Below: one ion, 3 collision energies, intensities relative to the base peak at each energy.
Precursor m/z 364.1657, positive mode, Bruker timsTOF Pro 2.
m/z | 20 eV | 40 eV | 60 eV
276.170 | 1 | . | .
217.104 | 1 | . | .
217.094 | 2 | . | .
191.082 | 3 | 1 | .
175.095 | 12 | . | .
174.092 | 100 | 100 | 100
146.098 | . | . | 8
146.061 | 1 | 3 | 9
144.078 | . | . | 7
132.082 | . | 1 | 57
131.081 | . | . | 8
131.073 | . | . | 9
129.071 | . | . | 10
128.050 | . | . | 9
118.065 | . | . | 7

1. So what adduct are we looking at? [M+H]+
2. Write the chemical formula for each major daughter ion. 174.092 C11H12NO+, 132.082 C9H10N+
3. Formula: C21H21N3O3
4. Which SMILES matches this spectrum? CC(NC(=O)C1CC(=O)Nc2ccccc21)c1ccc2c(c1)CCC(=O)N2
